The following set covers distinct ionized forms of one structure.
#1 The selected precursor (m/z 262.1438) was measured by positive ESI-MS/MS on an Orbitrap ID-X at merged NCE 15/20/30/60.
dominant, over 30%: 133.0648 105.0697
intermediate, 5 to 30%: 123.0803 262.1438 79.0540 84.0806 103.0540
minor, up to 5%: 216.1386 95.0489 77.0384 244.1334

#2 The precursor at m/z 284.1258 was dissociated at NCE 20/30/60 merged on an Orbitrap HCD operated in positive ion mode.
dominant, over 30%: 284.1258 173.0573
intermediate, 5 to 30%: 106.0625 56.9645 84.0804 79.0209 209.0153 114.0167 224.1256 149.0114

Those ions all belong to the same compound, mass 261.1365 from 262.1438 as [M+H]+; 261.1366 from 284.1258 as [M+Na]+.
Q: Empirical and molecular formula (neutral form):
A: C15H19NO3
Q: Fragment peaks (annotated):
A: from the [M+Na]+ precursor, 106.0625 C5H9NNa+, 84.0804 C5H10N+
Q: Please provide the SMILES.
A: Cc1cc(C)cc(C(=O)N2CCCCC2C(=O)O)c1
Q: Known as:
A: 1-(3,5-DIMETHYLBENZOYL)PIPERIDINE-2-CARBOXYLIC ACID
